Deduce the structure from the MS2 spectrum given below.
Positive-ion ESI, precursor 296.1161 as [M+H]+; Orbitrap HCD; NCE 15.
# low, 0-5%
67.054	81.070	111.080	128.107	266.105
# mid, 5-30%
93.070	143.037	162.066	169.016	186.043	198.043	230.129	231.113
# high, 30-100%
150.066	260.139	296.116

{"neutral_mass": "295.1088", "precursor_ion": "C14H19ClN3O2+", "fragments": "260.139 C14H18N3O2+, 231.113 C13H15N2O2+, 169.016 C7H6ClN2O+, 162.066 C8H8N3O+, 150.066 C7H8N3O+", "neutral_losses": "ClH (hydrogen chloride) to 260.139", "formula": "C14H18ClN3O2", "groups": "urea; pyridine; aryl chloride", "smiles": "Cc1c(Cl)cncc1NC(=O)N1CCC12CCOCC2"}
